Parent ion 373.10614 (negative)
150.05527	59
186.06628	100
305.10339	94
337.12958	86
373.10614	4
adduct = [M+Cl]-
neutral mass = 338.1379
formula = C18H18N4O3
smiles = COC(=O)c1ccccc1NC(=O)CNCn1cnc2ccccc21
instrument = Orbitrap ID-X
collision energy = NCE 15%
